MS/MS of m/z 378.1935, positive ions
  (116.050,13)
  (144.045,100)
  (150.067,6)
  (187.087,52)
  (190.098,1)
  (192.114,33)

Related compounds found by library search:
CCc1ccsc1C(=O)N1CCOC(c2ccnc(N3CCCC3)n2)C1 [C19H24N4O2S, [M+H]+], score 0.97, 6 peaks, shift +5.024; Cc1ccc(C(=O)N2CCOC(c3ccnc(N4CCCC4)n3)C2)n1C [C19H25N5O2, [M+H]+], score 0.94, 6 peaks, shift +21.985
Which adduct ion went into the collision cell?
[M+H]+
Which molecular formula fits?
C21H23N5O2
Identify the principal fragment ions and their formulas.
192.114 C10H14N3O+; 187.087 C11H11N2O+; 144.045 C9H6NO+
Functional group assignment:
amide; benzene ring; indole; morpholine; pyrrolidine; pyrimidine
Molecular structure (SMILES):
O=C(c1ccc2[nH]ccc2c1)N1CCOC(c2ccnc(N3CCCC3)n2)C1
Which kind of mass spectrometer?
Bruker timsTOF Pro 2
Which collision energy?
40 eV
CCS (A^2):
194.8
